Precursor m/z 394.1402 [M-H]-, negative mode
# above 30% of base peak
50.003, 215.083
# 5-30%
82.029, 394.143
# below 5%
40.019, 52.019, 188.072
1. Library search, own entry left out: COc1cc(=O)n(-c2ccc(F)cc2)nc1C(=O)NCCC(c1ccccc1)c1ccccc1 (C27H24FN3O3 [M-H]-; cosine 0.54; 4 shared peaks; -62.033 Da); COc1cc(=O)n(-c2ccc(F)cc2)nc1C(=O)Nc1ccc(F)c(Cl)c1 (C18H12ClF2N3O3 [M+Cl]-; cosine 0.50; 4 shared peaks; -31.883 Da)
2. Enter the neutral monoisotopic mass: 395.1481
3. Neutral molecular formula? C21H21N3O5
4. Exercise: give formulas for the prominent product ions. 215.083 C12H11N2O2-
5. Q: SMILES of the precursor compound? COc1cc(NC(=O)c2nn(-c3ccc(C)cc3)c(=O)cc2OC)cc(OC)c1
6. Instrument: Orbitrap ID-X
7. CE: stepped or merged NCE 20/30/60
